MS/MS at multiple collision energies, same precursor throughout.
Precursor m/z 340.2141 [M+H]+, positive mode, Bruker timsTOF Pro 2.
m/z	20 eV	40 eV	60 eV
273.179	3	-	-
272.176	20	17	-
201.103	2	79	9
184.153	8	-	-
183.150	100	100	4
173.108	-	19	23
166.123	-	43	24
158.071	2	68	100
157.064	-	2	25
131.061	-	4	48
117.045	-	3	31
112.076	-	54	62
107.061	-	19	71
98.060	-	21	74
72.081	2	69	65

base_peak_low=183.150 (C10H19N2O+); base_peak_high=158.071 (C9H8N3+)
Question: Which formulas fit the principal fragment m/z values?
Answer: 272.176 C16H22N3O+, 201.103 C12H13N2O+, 183.150 C10H19N2O+, 173.108 C11H13N2+, 166.123 C10H16NO+, 158.071 C9H8N3+, 131.061 C8H7N2+, 117.045 C7H5N2+
Question: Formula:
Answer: C19H25N5O
Question: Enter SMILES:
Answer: O=C(C1CCC(NC(c2cccnc2)c2ncc[nH]2)C1)N1CCCC1
